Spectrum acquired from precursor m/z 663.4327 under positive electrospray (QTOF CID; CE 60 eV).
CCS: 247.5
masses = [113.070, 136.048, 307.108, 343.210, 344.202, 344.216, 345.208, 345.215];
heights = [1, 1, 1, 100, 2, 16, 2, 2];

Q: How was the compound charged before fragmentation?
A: [2M+Na]+
Q: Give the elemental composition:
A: C17H28N4O2
Q: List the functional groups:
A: amide; pyrazole
Q: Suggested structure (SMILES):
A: CCC(CC)C(=O)NC1CCCc2cn(CC(=O)N(C)C)nc21
